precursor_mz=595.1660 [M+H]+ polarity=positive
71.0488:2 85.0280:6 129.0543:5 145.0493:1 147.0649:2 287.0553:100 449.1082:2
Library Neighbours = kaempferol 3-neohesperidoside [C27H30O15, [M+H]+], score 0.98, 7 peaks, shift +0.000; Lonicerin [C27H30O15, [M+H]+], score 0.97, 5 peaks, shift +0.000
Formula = C27H30O15
Precursor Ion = C27H31O15+
Smiles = CC1OC(OCC2OC(Oc3c(-c4ccc(O)cc4)oc4cc(O)cc(O)c4c3=O)C(O)C(O)C2O)C(O)C(O)C1O
Instrument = Orbitrap ID-X
Collision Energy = 20% (normalized)
